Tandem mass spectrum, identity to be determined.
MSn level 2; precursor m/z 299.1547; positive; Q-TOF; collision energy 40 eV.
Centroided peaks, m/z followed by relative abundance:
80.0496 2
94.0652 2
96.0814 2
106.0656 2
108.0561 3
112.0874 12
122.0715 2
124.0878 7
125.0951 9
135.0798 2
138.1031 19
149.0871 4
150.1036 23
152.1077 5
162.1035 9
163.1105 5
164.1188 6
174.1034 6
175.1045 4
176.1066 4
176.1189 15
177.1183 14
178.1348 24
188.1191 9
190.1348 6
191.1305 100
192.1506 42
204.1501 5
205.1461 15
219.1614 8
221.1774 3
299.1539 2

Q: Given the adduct [M+H]+, what is the neutral mass? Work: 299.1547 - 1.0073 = 298.1474 Da.
Mass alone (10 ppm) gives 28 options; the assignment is C13H22N4O2S, error +3.6 ppm, RDBE 5.
Observed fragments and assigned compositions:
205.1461 C11H17N4+, loss of C2H6O2S
192.1506 C11H18N3+, loss of C2H5NO2S
191.1305 C10H15N4+, loss of C3H8O2S
178.1348 C10H16N3+, loss of C3H7NO2S
176.1189 C10H14N3+, loss of C3H9NO2S
150.1036 C8H12N3+, loss of C5H11NO2S
138.1031 C7H12N3+, loss of C6H11NO2S
Output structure CC(C)c1n[nH]c(C2CN(S(C)(=O)=O)CC2C2CC2)n1, formula C13H22N4O2S.
